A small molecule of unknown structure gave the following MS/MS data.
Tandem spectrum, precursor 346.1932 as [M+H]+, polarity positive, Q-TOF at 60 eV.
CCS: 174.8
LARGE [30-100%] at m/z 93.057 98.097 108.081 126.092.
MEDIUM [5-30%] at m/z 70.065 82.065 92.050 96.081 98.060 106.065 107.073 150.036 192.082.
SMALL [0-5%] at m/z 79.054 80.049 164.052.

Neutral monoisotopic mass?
345.1853
Calculated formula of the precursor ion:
C19H25FN3O2+
Propose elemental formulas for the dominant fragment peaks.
192.082 C11H11FNO+; 126.092 C7H12NO+; 108.081 C7H10N+; 98.097 C6H12N+; 98.060 C5H8NO+; 96.081 C6H10N+; 93.057 C6H7N+; 70.065 C4H8N+
Which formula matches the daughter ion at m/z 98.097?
C6H12N+
The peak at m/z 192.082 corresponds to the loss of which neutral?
C8H14N2O
Elemental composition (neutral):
C19H24FN3O2
Unsaturation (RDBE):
9
What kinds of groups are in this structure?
amide, tertiary amine, benzene ring, piperidine, aryl fluoride
Best-matching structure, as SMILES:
c12cc(F)ccc1nc(C1CCCN(C(=O)C3CCN(C)CC3)C1)o2
